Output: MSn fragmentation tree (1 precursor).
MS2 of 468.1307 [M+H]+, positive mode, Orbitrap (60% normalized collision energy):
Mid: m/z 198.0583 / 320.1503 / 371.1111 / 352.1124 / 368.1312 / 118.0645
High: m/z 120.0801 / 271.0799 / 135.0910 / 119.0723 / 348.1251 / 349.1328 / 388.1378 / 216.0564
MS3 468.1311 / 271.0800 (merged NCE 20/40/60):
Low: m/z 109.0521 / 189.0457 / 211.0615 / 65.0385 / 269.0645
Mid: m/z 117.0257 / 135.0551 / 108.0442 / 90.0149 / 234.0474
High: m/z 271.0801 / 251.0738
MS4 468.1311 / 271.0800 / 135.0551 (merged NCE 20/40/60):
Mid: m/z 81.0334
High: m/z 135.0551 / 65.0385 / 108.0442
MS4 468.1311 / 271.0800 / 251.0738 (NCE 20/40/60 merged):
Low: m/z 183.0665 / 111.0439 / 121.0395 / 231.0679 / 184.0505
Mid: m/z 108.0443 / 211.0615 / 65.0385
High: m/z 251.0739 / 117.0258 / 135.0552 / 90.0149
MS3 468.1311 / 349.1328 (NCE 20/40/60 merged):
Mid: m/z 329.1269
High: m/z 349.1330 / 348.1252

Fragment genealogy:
C20H21F3N5O3S+, minus C9H11NO2S gives C11H10F3N4O+, minus FH gives C11H9F2N4O+
Identify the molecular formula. C20H20F3N5O3S. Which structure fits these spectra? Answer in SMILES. CN(c1cccc(CNc2nc(Nc3ccc(O)cc3)ncc2C(F)(F)F)c1)S(C)(=O)=O.
